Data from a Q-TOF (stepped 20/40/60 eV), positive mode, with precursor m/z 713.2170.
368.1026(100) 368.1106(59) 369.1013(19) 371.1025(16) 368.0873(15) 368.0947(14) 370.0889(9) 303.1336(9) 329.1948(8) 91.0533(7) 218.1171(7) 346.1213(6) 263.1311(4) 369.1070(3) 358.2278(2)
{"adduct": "[2M+Na]+", "formula": "C17H19N3O3S", "smiles": "O=C(NCC(=O)N1CCN(c2ccccc2O)CC1)c1cccs1"}
